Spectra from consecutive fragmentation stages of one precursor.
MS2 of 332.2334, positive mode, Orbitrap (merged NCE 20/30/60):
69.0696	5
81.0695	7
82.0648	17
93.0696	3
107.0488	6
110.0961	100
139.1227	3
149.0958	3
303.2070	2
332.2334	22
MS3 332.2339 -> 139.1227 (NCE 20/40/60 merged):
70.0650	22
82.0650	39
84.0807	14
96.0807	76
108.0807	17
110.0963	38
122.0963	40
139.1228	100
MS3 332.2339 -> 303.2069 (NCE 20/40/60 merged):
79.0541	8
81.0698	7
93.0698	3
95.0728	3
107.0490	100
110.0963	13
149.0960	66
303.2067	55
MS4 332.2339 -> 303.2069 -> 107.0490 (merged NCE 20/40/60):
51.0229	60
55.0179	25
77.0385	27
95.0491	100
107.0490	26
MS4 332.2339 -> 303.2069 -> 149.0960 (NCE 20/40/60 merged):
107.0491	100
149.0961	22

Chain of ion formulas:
C19H30N3O2+ -(C11H15NO2)-> C8H15N2+
C19H30N3O2+ -(CH3N)-> C18H27N2O2+ -(C11H20N2O)-> C7H7O+
C19H30N3O2+ -(CH3N)-> C18H27N2O2+ -(C8H14N2O)-> C10H13O+
Adduct	[M+H]+
Formula	C19H29N3O2
Smiles	CC(C)Oc1cccc(CNC(=O)CNC2CCNC23CCC3)c1
